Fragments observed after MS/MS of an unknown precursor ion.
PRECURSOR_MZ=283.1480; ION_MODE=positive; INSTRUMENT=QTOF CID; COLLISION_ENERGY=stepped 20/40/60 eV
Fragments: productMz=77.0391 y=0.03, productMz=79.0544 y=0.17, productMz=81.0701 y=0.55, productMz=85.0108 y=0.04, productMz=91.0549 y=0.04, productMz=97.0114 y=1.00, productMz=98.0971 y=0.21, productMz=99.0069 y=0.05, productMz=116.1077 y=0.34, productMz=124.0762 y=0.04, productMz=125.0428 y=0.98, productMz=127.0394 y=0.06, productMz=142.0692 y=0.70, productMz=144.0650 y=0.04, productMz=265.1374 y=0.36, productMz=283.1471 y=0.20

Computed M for [M+H]+: 283.1480 - 1.0073 = 282.1407
Within 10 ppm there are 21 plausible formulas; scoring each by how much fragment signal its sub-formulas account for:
C14H22N2O2S +1.9 ppm, 97%
C11H20F2N2O4 +5.7 ppm, 92%
C7H19FN8OS +7.3 ppm, 96%
Coverage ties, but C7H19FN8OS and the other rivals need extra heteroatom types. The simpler C14H22N2O2S is right (+1.9 ppm; RDBE 5).
Consistent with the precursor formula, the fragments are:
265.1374 C14H21N2OS+, loss of water (H2O)
142.0692 C7H12NS+, loss of C7H11NO2
125.0428 C7H9S+, loss of C7H14N2O2
97.0114 C5H5S+, loss of C9H18N2O2
81.0701 C6H9+, loss of C8H14N2O2S
Record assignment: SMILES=C(=O)(NCC1CCC(O)C1)NCC(C)c1ccsc1; formula=C14H22N2O2S
